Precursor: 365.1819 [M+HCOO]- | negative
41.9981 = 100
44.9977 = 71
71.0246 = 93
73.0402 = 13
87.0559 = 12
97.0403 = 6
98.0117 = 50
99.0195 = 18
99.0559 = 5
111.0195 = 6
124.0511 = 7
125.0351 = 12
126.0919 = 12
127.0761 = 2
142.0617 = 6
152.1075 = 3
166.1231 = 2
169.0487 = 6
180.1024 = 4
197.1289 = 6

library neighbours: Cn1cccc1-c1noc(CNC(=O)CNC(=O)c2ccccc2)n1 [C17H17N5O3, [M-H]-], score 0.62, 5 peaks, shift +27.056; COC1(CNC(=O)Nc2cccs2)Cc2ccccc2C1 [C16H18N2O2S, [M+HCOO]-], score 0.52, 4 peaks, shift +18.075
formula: C16H24N4O3
diagnostic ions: 41.9981 = cyanate
rdbe: 7
smiles: o1nc(C2CC2)nc1CNC(=O)C(C)NC(=O)C1CCCCC1
instrument: Orbitrap ID-X
collision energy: 60% (normalized)
